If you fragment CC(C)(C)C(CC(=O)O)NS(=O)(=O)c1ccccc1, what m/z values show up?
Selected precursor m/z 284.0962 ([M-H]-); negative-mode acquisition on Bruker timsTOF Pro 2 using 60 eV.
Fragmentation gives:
mass 156.013 | abundance 0.37 / mass 93.035 | abundance 0.06 / mass 92.051 | abundance 1.00 / mass 79.982 | abundance 0.22 / mass 78.974 | abundance 0.36 / mass 77.967 | abundance 0.08 / mass 63.963 | abundance 0.02
